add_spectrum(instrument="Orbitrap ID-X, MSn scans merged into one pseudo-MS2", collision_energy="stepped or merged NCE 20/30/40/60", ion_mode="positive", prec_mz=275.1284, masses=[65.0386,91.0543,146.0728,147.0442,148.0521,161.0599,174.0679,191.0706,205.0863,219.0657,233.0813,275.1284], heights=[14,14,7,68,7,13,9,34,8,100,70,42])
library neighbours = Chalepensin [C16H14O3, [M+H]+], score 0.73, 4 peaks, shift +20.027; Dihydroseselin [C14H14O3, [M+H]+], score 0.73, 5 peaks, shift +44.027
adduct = [M+H]+
candidate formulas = C7H20FN4O4P (+1.8 ppm), C13H19FO5 (-1.9 ppm), C16H18O4 (+2.2 ppm), C14H20F2OS (+3.0 ppm); 10 CHNOPSFCl formulas within 5 ppm
formula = C16H18O4
fragments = 233.0813 C13H13O4+; 161.0599 C10H9O2+; 147.0442 C9H7O2+
class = Coumarins and derivatives
np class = Shikimates and Phenylpropanoids > Coumarins > Simple coumarins
groups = methoxy, benzene ring
smiles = C=CC(C)(C)c1cc2cc(OC)c(OC)cc2oc1=O
name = Rutacultin
